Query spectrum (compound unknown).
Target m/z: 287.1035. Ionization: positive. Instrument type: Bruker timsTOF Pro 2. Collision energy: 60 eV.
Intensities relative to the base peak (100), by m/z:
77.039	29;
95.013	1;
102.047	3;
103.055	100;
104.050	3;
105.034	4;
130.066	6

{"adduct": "[M+H]+", "neutral_mass": "286.0954", "formula": "C15H14N2O4", "name": "1-{[(2-phenyl-1,3-oxazol-4-yl)methyl]carbamoyl}cyclopropane-1-carboxylic acid", "smiles": "O=C(O)C1(C(=O)NCc2coc(-c3ccccc3)n2)CC1"}
